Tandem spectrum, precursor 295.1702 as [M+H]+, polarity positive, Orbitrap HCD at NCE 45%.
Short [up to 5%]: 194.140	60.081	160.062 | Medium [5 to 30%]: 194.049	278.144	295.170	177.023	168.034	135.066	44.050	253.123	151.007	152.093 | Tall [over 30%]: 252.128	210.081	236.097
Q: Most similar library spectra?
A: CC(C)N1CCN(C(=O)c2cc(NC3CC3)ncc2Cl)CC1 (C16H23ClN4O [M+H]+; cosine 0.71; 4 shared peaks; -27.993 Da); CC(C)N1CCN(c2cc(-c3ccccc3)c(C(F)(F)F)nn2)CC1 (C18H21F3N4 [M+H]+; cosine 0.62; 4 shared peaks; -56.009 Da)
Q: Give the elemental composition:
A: C13H22N6S
Q: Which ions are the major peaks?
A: 278.144 C13H20N5S+, 253.123 C10H17N6S+, 252.128 C11H18N5S+, 236.097 C10H14N5S+, 210.081 C8H12N5S+, 194.049 C7H8N5S+, 177.023 C7H5N4S+, 44.050 C2H6N+
Q: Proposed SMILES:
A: C(CN)n1ncc2c(NCCC)nc(SCCC)nc21
